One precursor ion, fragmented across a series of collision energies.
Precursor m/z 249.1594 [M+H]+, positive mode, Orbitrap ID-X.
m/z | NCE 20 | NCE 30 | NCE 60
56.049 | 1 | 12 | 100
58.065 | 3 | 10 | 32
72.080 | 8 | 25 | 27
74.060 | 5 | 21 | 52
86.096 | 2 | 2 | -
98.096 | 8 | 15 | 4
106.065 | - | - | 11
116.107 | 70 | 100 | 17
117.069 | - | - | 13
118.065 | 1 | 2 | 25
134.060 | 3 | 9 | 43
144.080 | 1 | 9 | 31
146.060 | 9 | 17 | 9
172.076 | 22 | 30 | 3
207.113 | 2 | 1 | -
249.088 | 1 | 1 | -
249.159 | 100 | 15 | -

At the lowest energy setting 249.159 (C14H21N2O2+) is the base peak; at the highest, 56.049 (C3H6N+) is.
Fragments	172.076 C11H10NO+; 146.060 C9H8NO+; 144.080 C10H10N+; 134.060 C8H8NO+; 118.065 C8H8N+; 116.107 C6H14NO+; 106.065 C7H8N+; 98.096 C6H12N+
Formula	C14H20N2O2
Class	Organoheterocyclic compounds > Indoles and derivatives > Indoles
Smiles	CC(C)NCC(O)COc1cccc2[nH]ccc12
Name	pindolol
